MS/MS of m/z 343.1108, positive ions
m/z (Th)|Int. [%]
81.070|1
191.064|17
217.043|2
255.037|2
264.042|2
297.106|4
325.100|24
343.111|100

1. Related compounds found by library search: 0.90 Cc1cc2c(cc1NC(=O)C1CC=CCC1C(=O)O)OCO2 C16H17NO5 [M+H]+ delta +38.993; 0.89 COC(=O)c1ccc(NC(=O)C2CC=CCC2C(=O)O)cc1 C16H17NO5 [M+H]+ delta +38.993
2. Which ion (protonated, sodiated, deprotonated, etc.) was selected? [M+H]+
3. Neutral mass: 342.1038
4. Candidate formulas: C16H20F2N2S2 (-0.2 ppm), C18H18N2O3S (-0.8 ppm), C10H17ClF6N4 (-3.1 ppm), C18H21ClF2S (+4.3 ppm); 45 CHNOPSFCl formulas within 5 ppm
5. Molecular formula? C18H18N2O3S
6. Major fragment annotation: 325.100 C18H17N2O2S+; 297.106 C17H17N2OS+; 191.064 C10H11N2S+
7. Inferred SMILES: Cc1nc(-c2ccc(NC(=O)C3CC=CCC3C(=O)O)cc2)cs1
8. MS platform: Orbitrap ID-X
9. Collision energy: NCE 20
